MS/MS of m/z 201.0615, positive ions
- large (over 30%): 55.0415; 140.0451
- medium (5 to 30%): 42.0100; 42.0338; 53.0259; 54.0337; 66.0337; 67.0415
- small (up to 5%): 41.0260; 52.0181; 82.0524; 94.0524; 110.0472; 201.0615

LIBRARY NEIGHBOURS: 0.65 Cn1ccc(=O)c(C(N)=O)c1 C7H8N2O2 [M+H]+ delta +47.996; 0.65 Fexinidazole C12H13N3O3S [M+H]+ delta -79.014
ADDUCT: [M+H]+
CANDIDATE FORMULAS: C4H10F2N4OS (-0.6 ppm), C6H8N4O4 (-1.7 ppm), C8H15Cl2F (+3.7 ppm), C6H14ClFN2S (-4.0 ppm)
FORMULA: C6H8N4O4
FRAGMENTS: 140.0451 C5H6N3O2+, 66.0337 C4H4N+, 42.0100 C2H2O+
CLASS: Imidazoles
SMILES: NC(=O)OCc1ncc([N+](=O)[O-])n1C
NAME: ronidazole
INSTRUMENT: Orbitrap ID-X, MSn scans merged into one pseudo-MS2
COLLISION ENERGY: NCE 15/20/40/60 merged
